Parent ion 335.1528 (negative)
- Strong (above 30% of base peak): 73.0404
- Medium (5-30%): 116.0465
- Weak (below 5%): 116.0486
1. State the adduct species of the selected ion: [M-H]-
2. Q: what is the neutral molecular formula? C16H21FN4O3
3. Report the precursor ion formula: C16H20FN4O3-
4. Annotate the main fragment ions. 116.0486 C8H6N-, 116.0465 C3H6N3O2-, 73.0404 C2H5N2O-
5. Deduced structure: NC(=O)C(NC(=O)NCC1(c2ccc(F)cc2)CCCC1)C(N)=O
6. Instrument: Bruker timsTOF Pro 2
7. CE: 40 eV
8. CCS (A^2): 175.7
